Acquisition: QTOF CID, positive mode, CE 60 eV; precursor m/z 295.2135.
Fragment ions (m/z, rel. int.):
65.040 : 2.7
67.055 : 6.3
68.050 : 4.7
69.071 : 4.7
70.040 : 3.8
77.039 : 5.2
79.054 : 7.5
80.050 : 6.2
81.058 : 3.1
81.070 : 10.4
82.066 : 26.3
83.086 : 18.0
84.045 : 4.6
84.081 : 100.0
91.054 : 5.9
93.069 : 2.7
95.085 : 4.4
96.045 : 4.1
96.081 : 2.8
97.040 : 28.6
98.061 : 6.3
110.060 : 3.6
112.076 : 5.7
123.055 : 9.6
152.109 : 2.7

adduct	[M+H]+
formula	C15H26N4O2
smiles	CC(C)(C)CC(O)CC(=O)N1CCC(n2ccnn2)CC1
